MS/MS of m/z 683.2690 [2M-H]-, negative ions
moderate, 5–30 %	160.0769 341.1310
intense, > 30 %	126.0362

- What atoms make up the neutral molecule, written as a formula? C19H19FN2O3
- Annotated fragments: 341.1310 C19H18FN2O3-, 160.0769 C10H10NO-, 126.0362 C6H5FNO-
- Deduced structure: CC(=O)N1CC(CCC(=O)Nc2cc(F)ccc2O)c2ccccc21
- Which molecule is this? 3-(1-acetyl-2,3-dihydro-1H-indol-3-yl)-N-(5-fluoro-2-hydroxyphenyl)propanamide
- Instrument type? Bruker timsTOF Pro 2
- Collision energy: 60 eV
- Collision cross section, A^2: 244.4
